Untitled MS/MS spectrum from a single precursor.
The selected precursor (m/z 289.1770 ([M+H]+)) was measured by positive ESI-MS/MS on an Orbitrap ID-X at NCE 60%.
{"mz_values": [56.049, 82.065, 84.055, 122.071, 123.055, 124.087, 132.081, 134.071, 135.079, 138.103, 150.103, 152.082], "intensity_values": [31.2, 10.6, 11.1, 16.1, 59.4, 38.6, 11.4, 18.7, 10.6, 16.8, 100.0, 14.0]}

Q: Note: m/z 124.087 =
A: C6H10N3+
Q: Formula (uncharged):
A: C14H20N6O
Q: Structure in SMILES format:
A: COc1nc(C)cc(N2CCC(c3nncn3C)CC2)n1
